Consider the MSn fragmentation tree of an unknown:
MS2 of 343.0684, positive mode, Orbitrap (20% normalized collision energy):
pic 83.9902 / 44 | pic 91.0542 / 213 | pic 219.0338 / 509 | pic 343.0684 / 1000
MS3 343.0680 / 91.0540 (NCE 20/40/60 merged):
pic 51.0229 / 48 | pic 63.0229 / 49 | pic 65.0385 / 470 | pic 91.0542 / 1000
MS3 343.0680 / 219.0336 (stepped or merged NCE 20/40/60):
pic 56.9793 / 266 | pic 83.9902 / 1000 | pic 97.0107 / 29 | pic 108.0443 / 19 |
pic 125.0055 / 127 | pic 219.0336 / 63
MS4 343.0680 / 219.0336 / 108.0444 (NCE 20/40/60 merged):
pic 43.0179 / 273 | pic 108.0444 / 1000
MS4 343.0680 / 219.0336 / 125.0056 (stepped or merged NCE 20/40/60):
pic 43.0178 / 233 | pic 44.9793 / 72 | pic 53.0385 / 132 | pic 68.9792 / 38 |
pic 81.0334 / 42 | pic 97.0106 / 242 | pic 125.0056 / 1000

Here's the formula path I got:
C16H15N4OS2+, minus C9H8N4OS2 gives C7H7+
C16H15N4OS2+, minus C7H8S gives C9H7N4OS+
Give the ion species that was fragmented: [M+H]+
Best-fit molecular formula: C16H14N4OS2
Please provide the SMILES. c1(C)occc1-c1nn2c(CSCc3ccccc3)nnc2s1
